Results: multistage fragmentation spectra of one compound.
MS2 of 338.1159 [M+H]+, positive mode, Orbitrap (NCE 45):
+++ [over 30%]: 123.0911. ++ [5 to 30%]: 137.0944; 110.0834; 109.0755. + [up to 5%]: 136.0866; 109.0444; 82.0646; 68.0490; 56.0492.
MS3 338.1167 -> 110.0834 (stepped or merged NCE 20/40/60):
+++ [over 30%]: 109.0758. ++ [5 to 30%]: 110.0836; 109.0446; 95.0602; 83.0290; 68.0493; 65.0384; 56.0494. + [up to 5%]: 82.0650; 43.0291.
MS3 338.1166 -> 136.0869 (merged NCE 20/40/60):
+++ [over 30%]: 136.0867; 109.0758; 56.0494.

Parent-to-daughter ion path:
C15H20N3O4S+ -(C9H10NO4S)-> C6H10N2+
C15H20N3O4S+ -(C8H10O4S)-> C7H10N3+
Chemical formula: C15H19N3O4S
Structure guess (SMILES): n1(C)nc(CCNS(=O)(=O)c2ccc(C(=O)OC)cc2)cc1C
